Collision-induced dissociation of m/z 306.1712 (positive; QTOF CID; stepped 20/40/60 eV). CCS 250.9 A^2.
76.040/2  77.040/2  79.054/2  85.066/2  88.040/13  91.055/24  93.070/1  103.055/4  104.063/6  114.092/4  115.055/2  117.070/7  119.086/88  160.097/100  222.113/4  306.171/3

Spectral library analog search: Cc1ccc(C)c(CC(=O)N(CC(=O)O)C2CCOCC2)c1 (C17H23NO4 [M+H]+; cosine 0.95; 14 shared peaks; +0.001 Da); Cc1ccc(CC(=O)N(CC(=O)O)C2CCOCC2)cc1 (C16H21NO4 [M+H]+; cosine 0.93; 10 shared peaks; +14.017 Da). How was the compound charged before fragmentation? [M+H]+. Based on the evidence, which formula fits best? C17H23NO4. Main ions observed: 160.097 C7H14NO3+, 119.086 C9H11+, 117.070 C9H9+, 91.055 C7H7+, 88.040 C3H6NO2+. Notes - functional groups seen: carboxylic acid; amide; benzene ring. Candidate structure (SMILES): CCc1ccc(CC(=O)N(CC(=O)O)C2CCOCC2)cc1.
